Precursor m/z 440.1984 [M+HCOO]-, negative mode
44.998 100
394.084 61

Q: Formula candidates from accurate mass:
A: C23H26FN3O2 (-1.8 ppm), C19H35Cl2NO3 (+2.0 ppm), C18H29F4N3S (-4.1 ppm); 33 CHNOPSFCl formulas within 5 ppm
Q: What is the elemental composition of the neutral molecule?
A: C23H26FN3O2
Q: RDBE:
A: 12
Q: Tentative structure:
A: O=C(NCCN1CCCCC1)c1ccc2c(c1)N(C(=O)c1ccc(F)cc1)CC2
Q: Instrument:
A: Orbitrap ID-X
Q: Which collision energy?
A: NCE 20%
